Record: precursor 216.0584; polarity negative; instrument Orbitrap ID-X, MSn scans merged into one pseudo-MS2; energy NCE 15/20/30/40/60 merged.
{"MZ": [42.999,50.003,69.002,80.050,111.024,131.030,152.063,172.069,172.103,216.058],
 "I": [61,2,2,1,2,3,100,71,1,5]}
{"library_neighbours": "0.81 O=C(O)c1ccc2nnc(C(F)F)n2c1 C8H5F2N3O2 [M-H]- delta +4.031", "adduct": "[M-H]-", "formula": "C8H9F2N3O2", "precursor_ion": "C8H8F2N3O2-", "fragments": "172.069 C7H8F2N3-, 152.063 C7H7FN3-, 131.030 C4H3F2N3-", "smiles": "O=C(O)C1CCc2nnc(C(F)F)n2C1"}
